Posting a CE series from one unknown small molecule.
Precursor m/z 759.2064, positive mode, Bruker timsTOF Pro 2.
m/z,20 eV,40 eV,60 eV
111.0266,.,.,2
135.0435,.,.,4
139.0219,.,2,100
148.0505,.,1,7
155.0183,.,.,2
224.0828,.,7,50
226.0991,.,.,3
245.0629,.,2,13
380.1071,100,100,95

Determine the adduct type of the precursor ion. [2M+H]+
Elemental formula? C20H17N3O3S
Connectivity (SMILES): Cc1ccc(S(=O)(=O)c2ccc(Cn3nc4ccccn4c3=O)cc2)cc1
Compound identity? 2-{[4-(4-methylbenzenesulfonyl)phenyl]methyl}-2H,3H-[1,2,4]triazolo[4,3-a]pyridin-3-one
